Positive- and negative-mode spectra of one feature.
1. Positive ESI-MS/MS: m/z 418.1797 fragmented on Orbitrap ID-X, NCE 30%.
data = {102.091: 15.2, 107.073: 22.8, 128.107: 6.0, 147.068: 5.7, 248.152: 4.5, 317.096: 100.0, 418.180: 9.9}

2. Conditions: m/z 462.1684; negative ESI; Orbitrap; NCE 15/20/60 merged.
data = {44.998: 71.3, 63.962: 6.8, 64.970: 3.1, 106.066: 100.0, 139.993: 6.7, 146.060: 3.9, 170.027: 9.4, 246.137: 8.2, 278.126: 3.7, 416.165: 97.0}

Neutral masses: 417.1724 from 418.1797 as [M+H]+; 417.1702 from 462.1684 as [M+HCOO]-.
Formula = C21H27N3O4S
Fragments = from the [M+H]+ precursor, 317.096 C16H17N2O3S+, 147.068 C9H9NO+, 128.107 C7H14NO+, 107.073 C7H9N+, 102.091 C5H12NO+
Smiles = CC1CN(CCNC(=O)c2cccc(S(=O)(=O)N(C)c3ccccc3)c2)CCO1
